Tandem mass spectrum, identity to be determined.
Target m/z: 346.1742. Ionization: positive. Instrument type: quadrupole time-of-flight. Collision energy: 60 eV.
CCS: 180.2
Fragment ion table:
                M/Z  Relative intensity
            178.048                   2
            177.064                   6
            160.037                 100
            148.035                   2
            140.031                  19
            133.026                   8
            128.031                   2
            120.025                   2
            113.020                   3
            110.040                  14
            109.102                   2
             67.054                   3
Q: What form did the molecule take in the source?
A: [M+H]+
Q: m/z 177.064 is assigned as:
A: C7H8F3N2+
Q: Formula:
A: C16H22F3N3O2
Q: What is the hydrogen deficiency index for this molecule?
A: 6
Q: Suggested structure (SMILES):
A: O=C(NCc1cccc(C(F)(F)F)n1)NC(CO)C1CCCCC1
